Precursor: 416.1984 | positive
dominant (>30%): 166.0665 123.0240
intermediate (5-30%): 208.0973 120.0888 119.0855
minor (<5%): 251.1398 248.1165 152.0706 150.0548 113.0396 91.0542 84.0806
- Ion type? [M+H]+
- Chemical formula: C22H26FN3O4
- Calculate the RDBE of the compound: 11
- In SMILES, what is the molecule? OCC1COc2c(cccc2N2CCN(CCNC(=O)c3ccc(F)cc3)CC2)O1
- Name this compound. Flesinoxan
- MS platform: Orbitrap ID-X
- Energy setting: NCE 60
